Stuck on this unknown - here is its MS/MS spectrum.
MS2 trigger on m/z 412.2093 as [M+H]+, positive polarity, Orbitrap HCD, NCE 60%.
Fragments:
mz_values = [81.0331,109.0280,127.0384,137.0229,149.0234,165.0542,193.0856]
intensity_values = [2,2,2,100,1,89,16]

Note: [M+H]+ assumed; M = 412.2093 - 1.0073 = 411.2020 Da.
39 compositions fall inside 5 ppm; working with C20H25N7O3 (+0.3 ppm; RDBE 12).
Assign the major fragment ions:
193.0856 C11H13O3+, loss of C9H13N7
165.0542 C9H9O3+, loss of C11H17N7
Annotated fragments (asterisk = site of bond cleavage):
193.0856 *C(=O)c1ccc(OCC)c(OCC)c1
Formula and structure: C20H25N7O3; CCOc1ccc(C(=O)N2CCN(c3ncnc4c3nnn4C)CC2)cc1OCC
